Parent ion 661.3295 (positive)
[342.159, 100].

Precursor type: [2M+Na]+
Anyone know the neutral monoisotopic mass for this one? 319.1696
Formula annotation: C17H22FN3O2
Molecular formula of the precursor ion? C34H44F2N6NaO4+
Fragment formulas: 342.159 C17H22FN3NaO2+
Instrument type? Bruker timsTOF Pro 2
Energy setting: stepped 20/40/60 eV
Collision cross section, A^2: 245.0
